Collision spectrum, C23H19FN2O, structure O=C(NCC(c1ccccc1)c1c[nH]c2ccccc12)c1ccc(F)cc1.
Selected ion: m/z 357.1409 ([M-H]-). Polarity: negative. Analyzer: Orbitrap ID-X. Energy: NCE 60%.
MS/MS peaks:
206.096 6
205.088 5
138.035 18
128.049 10
116.050 6
41.998 100
